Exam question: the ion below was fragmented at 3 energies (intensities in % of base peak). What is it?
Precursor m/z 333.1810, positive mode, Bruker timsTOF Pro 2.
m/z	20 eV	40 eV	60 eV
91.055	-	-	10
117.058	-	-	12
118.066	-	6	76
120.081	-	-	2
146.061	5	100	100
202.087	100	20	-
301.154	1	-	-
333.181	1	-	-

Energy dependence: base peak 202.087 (C12H12NO2+) at low CE -> 146.061 (C9H8NO+) at high CE.
adduct: [M+H]+
fragments: 202.087 C12H12NO2+; 146.061 C9H8NO+; 118.066 C8H8N+; 117.058 C8H7N+; 91.055 C7H7+
formula: C18H24N2O4
smiles: O(C)C(=O)CC(C)(C)NC(=O)c1ccc2c(c1)CCN2C(=O)CC
name: methyl 3-methyl-3-[(1-propanoyl-2,3-dihydro-1H-indol-5-yl)formamido]butanoate
